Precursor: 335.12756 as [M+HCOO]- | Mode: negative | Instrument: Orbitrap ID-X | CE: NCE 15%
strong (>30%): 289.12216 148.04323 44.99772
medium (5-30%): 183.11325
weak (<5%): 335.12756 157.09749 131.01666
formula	C12H22N2O4S
neutral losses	CH2O2 (formic acid from the adduct) to 289.12216
smiles	COC1(CNC(=O)N2CCS(=O)(=O)CC2C)CCC1
